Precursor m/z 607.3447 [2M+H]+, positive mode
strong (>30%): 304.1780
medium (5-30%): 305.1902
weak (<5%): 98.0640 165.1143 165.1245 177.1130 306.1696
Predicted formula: C15H21N5O2. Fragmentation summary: 304.1780 C15H22N5O2+; 165.1143 C8H13N4+. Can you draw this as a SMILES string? CC(=O)N1CCC(C(=O)Nc2cncnc2N2CCCC2)C1. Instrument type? Bruker timsTOF Pro 2. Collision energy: 20/40/60 eV combined. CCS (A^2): 261.4.
